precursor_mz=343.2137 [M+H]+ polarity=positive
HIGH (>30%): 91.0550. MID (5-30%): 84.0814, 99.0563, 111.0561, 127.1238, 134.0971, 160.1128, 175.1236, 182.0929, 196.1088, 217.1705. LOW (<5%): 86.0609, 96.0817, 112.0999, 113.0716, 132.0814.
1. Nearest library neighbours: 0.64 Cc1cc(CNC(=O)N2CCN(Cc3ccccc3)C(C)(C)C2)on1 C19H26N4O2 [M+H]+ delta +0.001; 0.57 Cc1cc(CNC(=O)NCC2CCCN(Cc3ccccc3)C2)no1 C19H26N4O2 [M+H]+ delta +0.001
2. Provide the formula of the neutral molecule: C19H26N4O2
3. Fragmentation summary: 217.1705 C14H21N2+; 182.0929 C8H12N3O2+; 175.1236 C11H15N2+; 160.1128 C11H14N+; 134.0971 C9H12N+; 127.1238 C7H15N2+; 111.0561 C5H7N2O+; 91.0550 C7H7+
4. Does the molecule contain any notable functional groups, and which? amide, tertiary amine, benzene ring
5. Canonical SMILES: Cc1cc(NC(=O)CN2CCC(C)N(Cc3ccccc3)CC2)no1
6. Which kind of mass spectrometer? Bruker timsTOF Pro 2
7. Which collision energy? 40 eV
8. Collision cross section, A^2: 184.1
